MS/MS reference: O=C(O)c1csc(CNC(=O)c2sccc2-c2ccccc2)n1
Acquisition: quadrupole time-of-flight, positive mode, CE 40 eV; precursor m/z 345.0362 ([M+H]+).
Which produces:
115.0547 224
159.0268 253
187.0218 999
189.0191 62
Collision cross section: 177.5
